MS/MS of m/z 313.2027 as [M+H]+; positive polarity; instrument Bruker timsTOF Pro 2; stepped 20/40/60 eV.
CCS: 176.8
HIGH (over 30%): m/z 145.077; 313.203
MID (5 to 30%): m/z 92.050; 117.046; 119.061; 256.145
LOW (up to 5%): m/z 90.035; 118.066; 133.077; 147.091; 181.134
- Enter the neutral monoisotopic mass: 312.1950
- What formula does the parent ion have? C18H25N4O+
- State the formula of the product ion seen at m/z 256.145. C15H18N3O+
- What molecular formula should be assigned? C18H24N4O
- Identify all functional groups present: amide; tertiary amine; pyridine; piperidine; imidazole
- Which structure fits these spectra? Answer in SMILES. Cc1cccc2nc(CN3CCC(C(=O)NC4CC4)CC3)cn12
- Structure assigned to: N-cyclopropyl-1-({5-methylimidazo[1,2-a]pyridin-2-yl}methyl)piperidine-4-carboxamide
